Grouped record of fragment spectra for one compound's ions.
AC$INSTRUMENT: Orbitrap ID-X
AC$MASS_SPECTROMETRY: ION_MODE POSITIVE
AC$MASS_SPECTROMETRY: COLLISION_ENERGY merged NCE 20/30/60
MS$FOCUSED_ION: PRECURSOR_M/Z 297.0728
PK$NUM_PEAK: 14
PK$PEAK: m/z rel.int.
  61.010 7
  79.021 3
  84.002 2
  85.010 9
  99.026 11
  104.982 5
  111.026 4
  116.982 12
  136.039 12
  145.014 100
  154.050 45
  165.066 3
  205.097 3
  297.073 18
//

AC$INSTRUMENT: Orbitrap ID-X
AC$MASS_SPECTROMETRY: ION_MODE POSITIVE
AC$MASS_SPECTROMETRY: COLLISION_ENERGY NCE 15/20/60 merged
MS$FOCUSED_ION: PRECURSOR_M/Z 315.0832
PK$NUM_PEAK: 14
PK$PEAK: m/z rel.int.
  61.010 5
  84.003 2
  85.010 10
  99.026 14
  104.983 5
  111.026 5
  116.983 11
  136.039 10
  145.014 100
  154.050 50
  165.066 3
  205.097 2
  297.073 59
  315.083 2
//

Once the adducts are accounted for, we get 314.0761 from 297.0728 as [M+H-H2O]+, 314.0759 from 315.0832 as [M+H]+.
Question: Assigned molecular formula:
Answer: C13H18N2O3S2
Question: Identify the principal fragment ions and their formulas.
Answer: from the [M+H-H2O]+ precursor, 145.014 C6H9S2+, 136.039 C7H6NO2+, 116.982 C4H5S2+, 99.026 C5H7S+, 85.010 C4H5S+
Question: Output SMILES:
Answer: Cn1cccc(C(=O)NCC2(O)CSCCSC2)c1=O
